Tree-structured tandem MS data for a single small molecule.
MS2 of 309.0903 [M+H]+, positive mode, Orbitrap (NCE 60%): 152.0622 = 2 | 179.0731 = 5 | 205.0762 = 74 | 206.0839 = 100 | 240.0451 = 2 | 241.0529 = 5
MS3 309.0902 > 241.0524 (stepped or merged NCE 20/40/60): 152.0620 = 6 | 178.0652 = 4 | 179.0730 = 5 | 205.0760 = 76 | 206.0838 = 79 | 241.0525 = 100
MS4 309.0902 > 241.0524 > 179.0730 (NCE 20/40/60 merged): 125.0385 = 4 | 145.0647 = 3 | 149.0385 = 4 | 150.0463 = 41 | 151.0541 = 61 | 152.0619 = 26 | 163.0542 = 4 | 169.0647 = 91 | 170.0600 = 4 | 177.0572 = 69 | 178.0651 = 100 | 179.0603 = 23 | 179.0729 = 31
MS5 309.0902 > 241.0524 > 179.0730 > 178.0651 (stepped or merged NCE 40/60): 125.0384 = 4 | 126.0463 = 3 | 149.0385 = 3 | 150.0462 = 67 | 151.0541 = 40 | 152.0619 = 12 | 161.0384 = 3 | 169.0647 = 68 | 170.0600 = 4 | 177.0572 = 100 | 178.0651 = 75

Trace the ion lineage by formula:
C17H14ClN4+ -(C3H4N2)-> C14H10ClN2+
1. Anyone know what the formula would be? C17H13ClN4
2. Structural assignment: Clc1cccc(C(c2ccc3nc[nH]c3c2)n2ccnc2)c1
3. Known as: Liarozole
